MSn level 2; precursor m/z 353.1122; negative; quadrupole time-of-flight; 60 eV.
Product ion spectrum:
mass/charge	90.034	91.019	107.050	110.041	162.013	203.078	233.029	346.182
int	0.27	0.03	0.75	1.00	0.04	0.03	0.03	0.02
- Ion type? [M-H]-
- If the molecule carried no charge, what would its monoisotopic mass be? 354.1191
- Give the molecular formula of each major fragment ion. 107.050 C7H7O-; 91.019 C6H3O-; 90.034 C6H4N-
- Lost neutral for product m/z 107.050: C10H9F3N2O2
- what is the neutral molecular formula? C17H17F3N2O3
- Annotated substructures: amide; benzene ring; pyridine; trifluoromethyl
- Deduced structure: Cc1cccc(OCCNC(=O)Cn2cc(C(F)(F)F)ccc2=O)c1
